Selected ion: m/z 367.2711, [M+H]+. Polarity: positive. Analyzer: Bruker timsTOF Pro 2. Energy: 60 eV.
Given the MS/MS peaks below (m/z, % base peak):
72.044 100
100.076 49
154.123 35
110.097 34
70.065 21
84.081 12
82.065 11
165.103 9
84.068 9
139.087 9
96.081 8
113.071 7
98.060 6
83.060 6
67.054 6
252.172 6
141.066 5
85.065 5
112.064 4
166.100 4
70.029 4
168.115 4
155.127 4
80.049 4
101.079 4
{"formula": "C19H34N4O3", "smiles": "CCN(CC)C(=O)N1CCN(C2CCCN(C3CCOCC3)C2=O)CC1"}
